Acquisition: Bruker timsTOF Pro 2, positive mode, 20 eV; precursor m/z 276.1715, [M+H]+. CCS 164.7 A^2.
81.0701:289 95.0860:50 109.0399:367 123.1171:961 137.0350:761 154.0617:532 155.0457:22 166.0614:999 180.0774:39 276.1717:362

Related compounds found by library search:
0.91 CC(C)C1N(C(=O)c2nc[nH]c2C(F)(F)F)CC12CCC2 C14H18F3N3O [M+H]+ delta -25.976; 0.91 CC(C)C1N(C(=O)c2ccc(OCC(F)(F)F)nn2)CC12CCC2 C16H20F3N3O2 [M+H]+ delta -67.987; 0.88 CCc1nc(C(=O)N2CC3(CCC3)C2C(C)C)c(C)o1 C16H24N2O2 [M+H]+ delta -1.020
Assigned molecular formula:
C15H21N3O2
Write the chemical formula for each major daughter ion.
166.0614 C7H8N3O2+; 154.0617 C6H8N3O2+; 137.0350 C6H5N2O2+; 123.1171 C9H15+; 109.0399 C5H5N2O+
Anyone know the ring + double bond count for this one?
7
What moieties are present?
amide, methoxy
Elucidated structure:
COc1cncc(C(=O)N2CC3(CCC3)C2C(C)C)n1
